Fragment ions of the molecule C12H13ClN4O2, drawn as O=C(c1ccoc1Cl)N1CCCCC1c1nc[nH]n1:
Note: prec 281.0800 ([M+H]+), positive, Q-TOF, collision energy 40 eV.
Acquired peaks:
ProductMz,Relative (%),label
128.9740,100,C5H2ClO2+
86.9632,9,
136.0871,7,C7H10N3+
72.9840,4,C3H2Cl+
100.9792,3,C4H2ClO+
108.0559,3,C5H6N3+
Collision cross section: 157.3
